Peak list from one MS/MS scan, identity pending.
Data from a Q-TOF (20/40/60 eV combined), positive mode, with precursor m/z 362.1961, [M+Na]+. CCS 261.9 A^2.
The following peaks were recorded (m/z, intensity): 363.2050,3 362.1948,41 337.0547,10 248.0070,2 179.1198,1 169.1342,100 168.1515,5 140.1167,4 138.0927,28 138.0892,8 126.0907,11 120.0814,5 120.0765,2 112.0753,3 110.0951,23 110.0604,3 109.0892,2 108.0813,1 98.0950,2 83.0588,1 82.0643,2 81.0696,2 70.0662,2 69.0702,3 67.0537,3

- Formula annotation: C19H25N5O
- Propose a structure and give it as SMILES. O=C(CN1CCCC1Cn1cncn1)NC1CCCc2ccccc21
